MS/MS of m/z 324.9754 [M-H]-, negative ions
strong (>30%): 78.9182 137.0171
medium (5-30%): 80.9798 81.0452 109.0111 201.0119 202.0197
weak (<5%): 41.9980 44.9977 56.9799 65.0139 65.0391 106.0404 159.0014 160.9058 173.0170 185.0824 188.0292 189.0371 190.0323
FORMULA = C11H11BrN4OS
PRECURSOR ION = C11H10BrN4OS-
FRAGMENTS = 137.0171 C6H5N2S-, 109.0111 C6H5S-, 81.0452 C4H5N2-, 80.9798 C4HS-, 78.9182 Br-
DIAGNOSTIC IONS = 78.9182 = bromide
GROUPS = amide, thiophene, pyrazole, aryl bromide
SMILES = CC(=NNC(=O)c1cc(C)[nH]n1)c1ccc(Br)s1
INSTRUMENT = Orbitrap ID-X
COLLISION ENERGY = NCE 60%
